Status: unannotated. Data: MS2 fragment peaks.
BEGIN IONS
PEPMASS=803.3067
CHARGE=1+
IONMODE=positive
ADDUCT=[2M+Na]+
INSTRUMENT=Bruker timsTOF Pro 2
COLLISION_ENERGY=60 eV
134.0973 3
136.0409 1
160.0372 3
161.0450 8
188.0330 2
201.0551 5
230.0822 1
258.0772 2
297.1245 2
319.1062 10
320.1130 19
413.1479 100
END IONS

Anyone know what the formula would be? C23H22N2O4. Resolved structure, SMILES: O=C(NCC(=O)N1CCCc2ccccc21)c1occc1COc1ccccc1. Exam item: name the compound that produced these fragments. N-[2-oxo-2-(1,2,3,4-tetrahydroquinolin-1-yl)ethyl]-3-(phenoxymethyl)furan-2-carboxamide.
